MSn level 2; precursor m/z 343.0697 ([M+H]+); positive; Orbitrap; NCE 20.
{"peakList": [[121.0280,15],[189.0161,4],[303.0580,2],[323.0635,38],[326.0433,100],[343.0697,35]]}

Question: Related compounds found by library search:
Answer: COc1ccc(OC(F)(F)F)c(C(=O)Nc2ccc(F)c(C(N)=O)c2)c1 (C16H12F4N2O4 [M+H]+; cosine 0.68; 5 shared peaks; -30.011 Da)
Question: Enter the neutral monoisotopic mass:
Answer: 342.0628
Question: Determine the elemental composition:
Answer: C15H10F4N2O3
Question: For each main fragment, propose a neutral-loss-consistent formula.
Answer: 326.0433 C15H8F4NO3+; 323.0635 C15H10F3N2O3+; 121.0280 C7H5O2+
Question: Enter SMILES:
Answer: NC(=O)c1cc(NC(=O)c2ccccc2OC(F)(F)F)ccc1F
